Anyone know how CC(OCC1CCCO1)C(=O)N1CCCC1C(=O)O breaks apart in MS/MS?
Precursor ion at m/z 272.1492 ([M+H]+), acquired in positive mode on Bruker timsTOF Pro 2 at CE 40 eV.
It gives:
85.065 100 C5H9O+
142.087 41 C7H12NO2+
70.065 35 C4H8N+
116.071 26 C5H10NO2+
96.082 20 C6H10N+
114.055 6 C5H8NO2+
67.055 5 C5H7+
170.084 4 C8H12NO3+
